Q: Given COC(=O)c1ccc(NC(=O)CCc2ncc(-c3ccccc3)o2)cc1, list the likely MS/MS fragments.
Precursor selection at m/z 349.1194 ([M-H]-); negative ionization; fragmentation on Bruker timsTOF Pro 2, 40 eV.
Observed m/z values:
77.039 150
91.042 180
94.029 151
135.032 558
150.055 527
153.058 176
154.066 999
159.056 166
172.076 541
200.071 244
229.089 161
288.105 191
